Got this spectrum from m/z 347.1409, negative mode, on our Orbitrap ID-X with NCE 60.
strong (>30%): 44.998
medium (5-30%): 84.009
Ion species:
[M+HCOO]-
Which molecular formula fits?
C17H19FN2O2
What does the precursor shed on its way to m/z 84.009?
C15H18FNO2
Resolved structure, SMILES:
O=C(NCc1ccc(F)cc1)NCC(O)Cc1ccccc1
